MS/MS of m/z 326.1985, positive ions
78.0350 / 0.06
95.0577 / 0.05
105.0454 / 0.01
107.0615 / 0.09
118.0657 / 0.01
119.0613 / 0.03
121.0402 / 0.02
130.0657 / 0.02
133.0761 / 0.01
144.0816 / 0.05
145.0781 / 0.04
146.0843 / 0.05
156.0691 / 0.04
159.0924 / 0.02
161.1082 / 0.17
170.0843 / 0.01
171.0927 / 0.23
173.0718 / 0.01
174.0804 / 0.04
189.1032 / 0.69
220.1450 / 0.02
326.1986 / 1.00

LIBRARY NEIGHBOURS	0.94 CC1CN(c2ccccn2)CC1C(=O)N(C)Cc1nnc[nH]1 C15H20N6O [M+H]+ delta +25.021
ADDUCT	[M+H]+
NEUTRAL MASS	325.1903
FORMULA	C18H23N5O
FRAGMENTS	189.1032 C11H13N2O+, 171.0927 C11H11N2+, 161.1082 C10H13N2+
RDBE	10
GROUPS	amide; pyridine; pyrrolidine
SMILES	CC1CN(c2ccccn2)CC1C(=O)N(C)CCc1cnccn1
INSTRUMENT	Bruker timsTOF Pro 2
COLLISION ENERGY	20/40/60 eV combined
CCS	169.8
